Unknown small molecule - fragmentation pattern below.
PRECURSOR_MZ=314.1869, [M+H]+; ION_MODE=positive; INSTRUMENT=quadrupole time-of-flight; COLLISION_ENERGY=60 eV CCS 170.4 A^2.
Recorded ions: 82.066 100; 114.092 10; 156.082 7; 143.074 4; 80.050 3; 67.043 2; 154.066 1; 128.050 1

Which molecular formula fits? C18H23N3O2
Identified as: (2S,4S)-4-methoxy-1-methyl-N-[2-(quinolin-3-yl)ethyl]pyrrolidine-2-carboxamide
Please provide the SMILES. c1ccc2ncc(CCNC(=O)C3CC(OC)CN3C)cc2c1
